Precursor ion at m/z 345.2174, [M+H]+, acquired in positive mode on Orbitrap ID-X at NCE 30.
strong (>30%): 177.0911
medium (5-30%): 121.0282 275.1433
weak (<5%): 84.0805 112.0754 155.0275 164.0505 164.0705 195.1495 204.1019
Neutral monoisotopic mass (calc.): 344.2100
Precursor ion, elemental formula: C20H29N2O3+
Major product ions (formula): 204.1019 C12H14NO2+, 177.0911 C11H13O2+, 121.0282 C7H5O2+, 112.0754 C6H10NO+
What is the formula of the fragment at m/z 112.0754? C6H10NO+
The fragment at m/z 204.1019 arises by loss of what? C8H15NO
What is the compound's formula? C20H28N2O3
Total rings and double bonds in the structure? 8
Anyone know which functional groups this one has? amide, lactam, benzene ring, piperidine
Give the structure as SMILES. C1NC(=O)CC1C1CCCCN1C(=O)c1cccc(OCC(C)C)c1
